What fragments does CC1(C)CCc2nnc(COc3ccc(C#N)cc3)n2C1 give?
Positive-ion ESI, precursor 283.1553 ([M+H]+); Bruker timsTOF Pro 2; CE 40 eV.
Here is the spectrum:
"ProductMz","relative abundance"
"97.064","14"
"110.071","3"
"136.088","4"
"137.095","3"
"150.103","100"
"164.118","3"
"165.127","54"
Collision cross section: 174.5
